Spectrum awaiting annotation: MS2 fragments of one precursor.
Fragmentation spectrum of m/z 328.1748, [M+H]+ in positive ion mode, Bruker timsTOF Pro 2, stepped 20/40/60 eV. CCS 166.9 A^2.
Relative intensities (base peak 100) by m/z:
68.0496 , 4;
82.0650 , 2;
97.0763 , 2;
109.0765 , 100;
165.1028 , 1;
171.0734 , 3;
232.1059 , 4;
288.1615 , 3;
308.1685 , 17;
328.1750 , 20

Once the [M+H]+ adduct is accounted for, M = 328.1748 - 1.0073 = 327.1675 Da.
29 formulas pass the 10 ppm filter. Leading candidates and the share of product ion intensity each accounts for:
C15H20F3N5 +1.4 ppm, 98%
C10H23F2N7OS +6.8 ppm, 97%
C12H24F3N5S -8.9 ppm, 95%
C14H22FN5O3 -9.6 ppm, 97%
The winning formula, C15H20F3N5, shows a +1.4 ppm deviation and RDBE 7.
Given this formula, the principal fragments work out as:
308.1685 C15H20F2N5+, loss of hydrogen fluoride (FH)
232.1059 C10H13F3N3+, loss of C5H8N2
171.0734 C8H9F2N2+, loss of C7H12FN3
109.0765 C6H9N2+, loss of C9H12F3N3
68.0496 C4H6N+, loss of C11H15F3N4
Fragment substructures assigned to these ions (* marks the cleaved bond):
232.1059 *CNCC1CCc2nc(C(F)(F)F)cn2C1
109.0765 *Cc1cn(C)nc1C
These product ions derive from Cc1nn(C)cc1CNCC1CCc2nc(C(F)(F)F)cn2C1, molecular formula C15H20F3N5.
